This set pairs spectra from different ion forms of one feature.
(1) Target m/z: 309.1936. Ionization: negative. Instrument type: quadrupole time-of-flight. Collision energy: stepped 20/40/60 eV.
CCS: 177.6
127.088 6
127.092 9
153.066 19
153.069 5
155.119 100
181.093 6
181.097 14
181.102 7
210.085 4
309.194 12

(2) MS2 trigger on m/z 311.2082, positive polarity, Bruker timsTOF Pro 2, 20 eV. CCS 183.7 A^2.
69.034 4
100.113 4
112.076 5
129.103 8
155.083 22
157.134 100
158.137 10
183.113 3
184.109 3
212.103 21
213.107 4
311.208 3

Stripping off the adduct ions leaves 310.2009 from 309.1936 as [M-H]-, 310.2009 from 311.2082 as [M+H]+.
Suggest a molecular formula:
C15H26N4O3
Identify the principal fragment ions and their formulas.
from the [M-H]- precursor, 181.097 C9H13N2O2-; 155.119 C8H15N2O-; 153.066 C7H9N2O2-; 127.088 C6H11N2O-
Putative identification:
N-cyclohexyl-2-({[2-(cyclopropylformamido)ethyl]carbamoyl}amino)acetamide
Compound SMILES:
C(=O)(NCCNC(=O)C1CC1)NCC(=O)NC1CCCCC1
